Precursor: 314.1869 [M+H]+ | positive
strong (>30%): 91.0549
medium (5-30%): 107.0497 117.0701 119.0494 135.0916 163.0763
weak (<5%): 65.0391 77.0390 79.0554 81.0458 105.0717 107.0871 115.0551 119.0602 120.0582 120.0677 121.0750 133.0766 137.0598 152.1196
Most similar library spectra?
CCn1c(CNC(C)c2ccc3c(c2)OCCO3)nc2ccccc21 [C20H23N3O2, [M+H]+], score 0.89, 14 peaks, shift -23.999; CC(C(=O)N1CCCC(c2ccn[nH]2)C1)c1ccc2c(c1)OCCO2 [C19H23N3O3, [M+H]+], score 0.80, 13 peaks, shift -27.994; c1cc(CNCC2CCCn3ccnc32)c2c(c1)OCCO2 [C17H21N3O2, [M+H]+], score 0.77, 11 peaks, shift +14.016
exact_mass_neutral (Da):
313.1790
Composition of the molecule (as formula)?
C18H23N3O2
Best-matching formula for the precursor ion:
C18H24N3O2+
Rings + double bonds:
9
Please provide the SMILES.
CC(NCC1CCn2ccnc2C1)c1ccc2c(c1)OCCO2
Instrument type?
Bruker timsTOF Pro 2
CE:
60 eV
Collision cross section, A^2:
169.4
